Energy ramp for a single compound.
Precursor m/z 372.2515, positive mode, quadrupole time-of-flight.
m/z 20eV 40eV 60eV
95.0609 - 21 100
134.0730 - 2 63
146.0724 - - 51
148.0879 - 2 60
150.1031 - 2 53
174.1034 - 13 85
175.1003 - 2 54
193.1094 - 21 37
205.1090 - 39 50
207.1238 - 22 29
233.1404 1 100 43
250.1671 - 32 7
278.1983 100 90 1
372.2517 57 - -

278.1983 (C14H24N5O+) is most intense at low collision energy but is overtaken by 95.0609 (C5H7N2+) at high collision energy.
Adduct: [M+H]+
Fragments: 278.1983 C14H24N5O+; 250.1671 C12H20N5O+; 233.1404 C12H17N4O+; 207.1238 C10H15N4O+; 205.1090 C10H13N4O+; 193.1094 C9H13N4O+; 175.1003 C9H11N4+; 174.1034 C10H12N3+
Formula: C19H29N7O
Smiles: CN(C)C1CCN(c2nc(C(=O)N(C)Cc3c[nH]nc3C)nc(C)c2C)C1
